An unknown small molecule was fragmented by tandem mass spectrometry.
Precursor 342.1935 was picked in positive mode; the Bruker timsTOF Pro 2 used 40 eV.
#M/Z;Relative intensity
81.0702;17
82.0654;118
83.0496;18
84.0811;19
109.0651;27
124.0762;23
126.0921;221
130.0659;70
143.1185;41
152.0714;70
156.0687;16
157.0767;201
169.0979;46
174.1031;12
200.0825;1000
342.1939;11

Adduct [M+H]+ -> M = 342.1935 - 1.0073 = 341.1862 Da
Exam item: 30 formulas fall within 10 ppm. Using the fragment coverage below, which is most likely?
C15H24FN5O3 -0.3 ppm, 100%
C10H25ClFN9O +2.2 ppm, 85%
C9H25FN9O2P +2.7 ppm, 96%
C18H23N5O2 +3.1 ppm, 100%
Result: C18H23N5O2 (+3.1 ppm, RDBE 10). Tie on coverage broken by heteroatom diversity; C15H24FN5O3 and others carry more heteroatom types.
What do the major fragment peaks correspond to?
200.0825 C11H10N3O+, loss of C7H14N2O
157.0767 C10H9N2+, loss of C8H15N3O2
152.0714 C8H10NO2+, loss of C10H14N4
126.0921 C7H12NO+, loss of C11H12N4O
82.0654 C5H8N+, loss of C13H16N4O2
It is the C18H23N5O2 compound drawn as c1(CNC(=O)N2CCC(CC(N)=O)CC2)ccccc1-n1ccnc1.
Isomers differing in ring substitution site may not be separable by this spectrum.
